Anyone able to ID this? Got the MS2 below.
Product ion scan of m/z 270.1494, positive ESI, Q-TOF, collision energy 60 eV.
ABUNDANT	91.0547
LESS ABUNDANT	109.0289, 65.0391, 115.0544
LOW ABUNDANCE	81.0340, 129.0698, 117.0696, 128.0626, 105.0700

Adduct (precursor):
[M+H]+
State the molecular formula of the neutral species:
C17H19NO2
Predicted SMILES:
Cc1ccoc1C(=O)NCC1(c2ccccc2)CCC1
